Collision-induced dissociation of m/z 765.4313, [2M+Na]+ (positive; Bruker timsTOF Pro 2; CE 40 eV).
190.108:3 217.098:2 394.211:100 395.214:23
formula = C21H29N3O3
fragments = 394.211 C21H29N3NaO3+
smiles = CCOC1CC2(CCN(C(=O)C3CCCCN3C(=O)c3cccnc3)C2)C1
